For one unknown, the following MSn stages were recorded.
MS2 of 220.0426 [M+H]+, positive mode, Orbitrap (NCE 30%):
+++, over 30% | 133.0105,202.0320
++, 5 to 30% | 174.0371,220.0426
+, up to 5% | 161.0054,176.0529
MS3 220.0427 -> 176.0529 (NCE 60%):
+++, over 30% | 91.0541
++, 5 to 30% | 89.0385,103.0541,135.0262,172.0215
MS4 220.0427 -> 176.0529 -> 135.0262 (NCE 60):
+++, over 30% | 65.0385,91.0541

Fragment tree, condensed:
C11H10NO2S+ -(CO2)-> C10H10NS+ -(C2H3N)-> C8H7S+
1. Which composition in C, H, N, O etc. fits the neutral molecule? C11H9NO2S
2. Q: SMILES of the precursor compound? c1ccccc1-c1nc(C)sc1C(=O)O
